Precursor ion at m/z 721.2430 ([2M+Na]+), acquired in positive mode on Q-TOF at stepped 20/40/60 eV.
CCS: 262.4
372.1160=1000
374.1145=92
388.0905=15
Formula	C17H20FN3O2S
